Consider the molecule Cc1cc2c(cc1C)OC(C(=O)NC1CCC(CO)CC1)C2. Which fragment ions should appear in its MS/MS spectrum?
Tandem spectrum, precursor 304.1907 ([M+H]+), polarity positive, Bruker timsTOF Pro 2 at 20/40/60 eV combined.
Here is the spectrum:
147.0811,"100" [C10H11O+] 119.0862,"70" [C9H11+] 304.1908,"45" [C18H26NO3+] 192.1025,"45" [C11H14NO2+] 95.0861,"34" [C7H11+] 91.0547,"16" [C7H7+] 67.0544,"8" [C5H7+] 286.1799,"8" [C18H24NO2+] 93.0703,"5" [C7H9+] 117.0705,"4" [C9H9+] 130.1233,"3" [C7H16NO+] 77.0390,"3" [C6H5+] 103.0546,"3" [C8H7+] 104.0625,"3" [C8H8+] 112.1128,"3" [C7H14N+] 149.0936,"3" 79.0544,"2" [C6H7+] 115.0550,"2" [C9H7+]
Collision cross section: 178.5
